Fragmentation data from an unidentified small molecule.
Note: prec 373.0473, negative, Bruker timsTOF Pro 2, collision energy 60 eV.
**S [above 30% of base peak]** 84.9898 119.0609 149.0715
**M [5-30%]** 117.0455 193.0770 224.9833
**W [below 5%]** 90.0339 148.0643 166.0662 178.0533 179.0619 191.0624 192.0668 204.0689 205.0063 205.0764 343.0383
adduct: [M-H]-
formula: C15H13F3N2O4S
smiles: O=S(=O)(Nc1cnc2c(c1)COCC2)c1cccc(OC(F)(F)F)c1
